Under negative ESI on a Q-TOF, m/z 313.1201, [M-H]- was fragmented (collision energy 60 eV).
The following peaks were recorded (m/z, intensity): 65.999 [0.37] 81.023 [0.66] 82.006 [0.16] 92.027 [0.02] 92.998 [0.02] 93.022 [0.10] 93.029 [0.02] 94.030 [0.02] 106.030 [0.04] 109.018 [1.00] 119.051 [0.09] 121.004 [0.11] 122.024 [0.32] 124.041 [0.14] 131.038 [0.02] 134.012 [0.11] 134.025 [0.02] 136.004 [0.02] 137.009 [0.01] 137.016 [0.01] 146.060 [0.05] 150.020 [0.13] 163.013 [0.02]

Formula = C17H18N2O4
Name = rac-4-methoxy-N-[(1R,2S)-2-(3-methoxyphenyl)cyclopropyl]-6-oxo-1,6-dihydropyridine-3-carboxamide
Smiles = c1[nH]c(=O)cc(OC)c1C(=O)NC1CC1c1cccc(OC)c1
